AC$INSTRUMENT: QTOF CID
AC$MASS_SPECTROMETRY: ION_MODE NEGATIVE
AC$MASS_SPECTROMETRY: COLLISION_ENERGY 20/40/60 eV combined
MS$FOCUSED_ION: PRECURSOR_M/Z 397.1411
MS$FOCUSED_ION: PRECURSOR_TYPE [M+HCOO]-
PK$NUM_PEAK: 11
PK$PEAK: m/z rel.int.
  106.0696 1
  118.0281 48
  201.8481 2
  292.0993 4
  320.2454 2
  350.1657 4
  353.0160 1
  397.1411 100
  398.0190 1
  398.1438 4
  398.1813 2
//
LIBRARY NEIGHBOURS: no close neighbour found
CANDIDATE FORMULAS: C20H20N2O4 (+1.7 ppm), C15H20F4N2O3 (+5.4 ppm), C20H23ClF2O (+6.7 ppm); 75 CHNOPSFCl formulas within 10 ppm
FORMULA: C20H20N2O4
RDBE: 12
SMILES: N#Cc1ccccc1OCc1cccc(C(=O)N2CC(O)CC2CO)c1
